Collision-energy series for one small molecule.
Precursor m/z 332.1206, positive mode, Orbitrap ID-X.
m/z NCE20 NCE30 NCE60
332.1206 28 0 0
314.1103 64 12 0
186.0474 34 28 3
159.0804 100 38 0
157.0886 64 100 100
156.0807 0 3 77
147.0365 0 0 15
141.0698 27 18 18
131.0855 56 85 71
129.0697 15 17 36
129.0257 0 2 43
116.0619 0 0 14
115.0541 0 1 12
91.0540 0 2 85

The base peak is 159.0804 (C11H11O+) when the collision energy is low and 157.0886 (C11H11N+) when it is high.
Adduct	[M+H]+
Formula	C17H15F2N3O2
Smiles	O=C(c1cc(C(F)F)ncn1)N1CCC2(C1)OCc1ccccc12
